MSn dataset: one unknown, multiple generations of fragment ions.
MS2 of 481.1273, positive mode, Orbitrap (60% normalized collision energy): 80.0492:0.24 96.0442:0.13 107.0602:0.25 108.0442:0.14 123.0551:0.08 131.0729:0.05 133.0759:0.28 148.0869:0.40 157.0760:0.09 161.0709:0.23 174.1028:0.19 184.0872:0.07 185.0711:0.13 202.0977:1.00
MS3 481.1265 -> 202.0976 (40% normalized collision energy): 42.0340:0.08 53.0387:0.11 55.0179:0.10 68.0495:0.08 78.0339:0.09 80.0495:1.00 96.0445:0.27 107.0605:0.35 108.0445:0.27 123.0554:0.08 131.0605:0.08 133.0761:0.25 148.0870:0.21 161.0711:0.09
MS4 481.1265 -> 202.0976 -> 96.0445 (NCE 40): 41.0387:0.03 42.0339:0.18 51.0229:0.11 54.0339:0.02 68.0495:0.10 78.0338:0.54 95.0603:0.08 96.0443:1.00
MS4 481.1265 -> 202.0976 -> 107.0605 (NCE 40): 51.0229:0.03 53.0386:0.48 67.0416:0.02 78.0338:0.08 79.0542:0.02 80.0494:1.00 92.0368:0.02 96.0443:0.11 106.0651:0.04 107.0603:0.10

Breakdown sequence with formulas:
C22H24ClF2N4O2S+ -(C11H12ClF2NOS)-> C11H12N3O+ -(C6H6N2)-> C5H6NO+
C22H24ClF2N4O2S+ -(C11H12ClF2NOS)-> C11H12N3O+ -(C5H5NO)-> C6H7N2+
Which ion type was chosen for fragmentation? [M+H]+
What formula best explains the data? C22H23ClF2N4O2S
So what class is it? Pyrazolylpyridines
Inferred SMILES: Cc1nn(-c2ncccc2CO)cc1CN1CCC2(CC1)OCC(F)(F)c1cc(Cl)sc12
